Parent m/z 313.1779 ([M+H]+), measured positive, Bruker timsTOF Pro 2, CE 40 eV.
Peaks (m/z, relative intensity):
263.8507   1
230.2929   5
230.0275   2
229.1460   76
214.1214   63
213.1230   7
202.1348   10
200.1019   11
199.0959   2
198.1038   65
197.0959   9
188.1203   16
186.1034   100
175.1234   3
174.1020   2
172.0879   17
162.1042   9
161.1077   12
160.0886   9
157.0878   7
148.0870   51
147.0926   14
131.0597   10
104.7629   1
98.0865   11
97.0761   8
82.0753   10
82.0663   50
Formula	C16H20N6O
Smiles	Cc1cc(C)c(C#N)c(N2CCN(C)C(c3nc(C)no3)C2)n1
